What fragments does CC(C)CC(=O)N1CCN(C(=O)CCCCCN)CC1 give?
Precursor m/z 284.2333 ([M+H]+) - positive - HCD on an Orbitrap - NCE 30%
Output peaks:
57.070 76 C4H9+
69.070 49 C5H9+
79.054 55 C6H7+
85.065 46 C5H9O+
87.092 999 C4H11N2+
96.081 36 C6H10N+
97.065 21 C6H9O+
114.091 305 C6H12NO+
154.123 55 C9H16NO+
171.149 863 C9H19N2O+
183.149 796 C10H19N2O+
200.176 100 C10H22N3O+
267.207 980 C15H27N2O2+
284.233 245 C15H30N3O2+
